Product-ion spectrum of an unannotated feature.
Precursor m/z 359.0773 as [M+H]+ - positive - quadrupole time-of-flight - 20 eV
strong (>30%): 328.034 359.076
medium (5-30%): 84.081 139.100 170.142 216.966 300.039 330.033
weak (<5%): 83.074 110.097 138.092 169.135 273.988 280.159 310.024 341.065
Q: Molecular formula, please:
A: C15H20BrFN2O2
Q: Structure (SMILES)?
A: CNC1CCCN(C(=O)C(C)Oc2ccc(F)cc2Br)C1
